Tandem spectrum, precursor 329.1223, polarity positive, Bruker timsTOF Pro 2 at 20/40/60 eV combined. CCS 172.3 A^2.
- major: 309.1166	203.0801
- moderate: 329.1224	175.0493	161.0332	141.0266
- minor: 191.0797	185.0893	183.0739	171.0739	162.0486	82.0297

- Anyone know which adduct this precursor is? [M+H]+
- Exact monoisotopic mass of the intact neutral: 328.1147
- Formula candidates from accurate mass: C14H15F3N4O2 (+1.0 ppm), C16H21FO4S (+1.7 ppm), C11H17ClN8O2 (-3.9 ppm); 62 CHNOPSFCl formulas within 10 ppm
- Which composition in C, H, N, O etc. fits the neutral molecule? C14H15F3N4O2
- For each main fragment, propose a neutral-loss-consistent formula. 309.1166 C14H15F2N4O2+, 203.0801 C9H10F3N2+, 161.0332 C6H4F3N2+
- Which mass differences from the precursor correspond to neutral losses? FH (hydrogen fluoride) to 309.1166
- Functional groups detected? amide; pyrazole; trifluoromethyl
- Annotated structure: O=C(Cn1nc(C(F)(F)F)c2c1CCCC2)NCc1ccno1
